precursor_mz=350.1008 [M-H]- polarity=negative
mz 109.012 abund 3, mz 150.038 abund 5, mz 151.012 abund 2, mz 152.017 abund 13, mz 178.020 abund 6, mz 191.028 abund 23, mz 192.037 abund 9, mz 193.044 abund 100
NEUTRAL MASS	351.1075
FORMULA	C16H21N3O2S2
FRAGMENTS	193.044 C9H9N2OS-, 192.037 C9H8N2OS-, 191.028 C9H7N2OS-
RDBE	8
SMILES	Cc1sc2nc(CSC(C)C(=O)N3CCCC3)[nH]c(=O)c2c1C
INSTRUMENT	Bruker timsTOF Pro 2
COLLISION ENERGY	60 eV
CCS	182.5
